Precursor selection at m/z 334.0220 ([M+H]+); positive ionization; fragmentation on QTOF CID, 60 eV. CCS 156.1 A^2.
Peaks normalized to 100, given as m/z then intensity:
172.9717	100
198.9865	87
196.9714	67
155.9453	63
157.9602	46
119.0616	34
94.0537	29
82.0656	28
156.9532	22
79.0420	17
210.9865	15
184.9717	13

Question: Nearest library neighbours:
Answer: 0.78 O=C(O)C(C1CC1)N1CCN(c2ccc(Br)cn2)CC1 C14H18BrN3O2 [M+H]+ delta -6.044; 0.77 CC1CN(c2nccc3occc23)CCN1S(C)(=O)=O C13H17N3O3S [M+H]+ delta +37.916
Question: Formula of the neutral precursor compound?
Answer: C11H16BrN3O2S
Question: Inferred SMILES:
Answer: CC1CN(c2ncccc2Br)CCN1S(C)(=O)=O
